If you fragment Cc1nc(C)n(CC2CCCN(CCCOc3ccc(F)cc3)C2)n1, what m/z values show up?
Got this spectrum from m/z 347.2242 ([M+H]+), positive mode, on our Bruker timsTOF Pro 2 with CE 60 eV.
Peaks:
82.065 [28] (C5H8N+)
95.030 [31] (C6H4F+)
96.081 [60] (C6H10N+)
98.072 [22] (C4H8N3+)
110.097 [100] (C7H12N+)
125.040 [32] (C7H6FO+)
136.087 [50] (C7H10N3+)
164.119 [22]
Ion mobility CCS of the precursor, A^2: 183.2
